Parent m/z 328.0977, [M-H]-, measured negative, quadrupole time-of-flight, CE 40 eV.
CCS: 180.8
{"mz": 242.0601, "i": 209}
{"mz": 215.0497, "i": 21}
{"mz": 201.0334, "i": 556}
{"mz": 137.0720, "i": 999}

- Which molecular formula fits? C13H19N3O5S
- Report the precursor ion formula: C13H18N3O5S-
- MS2 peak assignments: 242.0601 C9H12N3O3S-; 201.0334 C7H9N2O3S-; 137.0720 C7H9N2O-
- Structure, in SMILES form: C(C(=C)C)C(NS(=O)(=O)c1cnn(C2CCOC2)c1)C(=O)O
